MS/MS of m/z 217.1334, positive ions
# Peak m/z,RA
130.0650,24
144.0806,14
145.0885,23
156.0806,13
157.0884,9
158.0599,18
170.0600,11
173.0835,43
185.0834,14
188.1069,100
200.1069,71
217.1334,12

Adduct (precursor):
[M+H]+
Monoisotopic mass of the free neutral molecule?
216.1263
Identify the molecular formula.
C13H16N2O
For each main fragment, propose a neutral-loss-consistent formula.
200.1069 C13H14NO+; 188.1069 C12H14NO+; 173.0835 C11H11NO+; 145.0885 C10H11N+; 130.0650 C9H8N+
Which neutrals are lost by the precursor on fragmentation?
H3N (ammonia) to 200.1069
Are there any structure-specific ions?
130.0650 = indolylmethyl (quinolinium)
Can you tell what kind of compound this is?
Alkaloids and derivatives / Harmala alkaloids
Biosynthetic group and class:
Alkaloids > Tryptophan alkaloids > Carboline alkaloids
Substructure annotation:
methoxy, secondary amine, benzene ring, indole
Which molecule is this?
Tetrahydroharmine
Identify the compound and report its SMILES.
COc1ccc2c3c([nH]c2c1)C(C)NCC3
Most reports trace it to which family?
Malpighiaceae
Which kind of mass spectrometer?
Orbitrap ID-X, MSn scans merged into one pseudo-MS2
Collision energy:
merged NCE 15/20/40/60
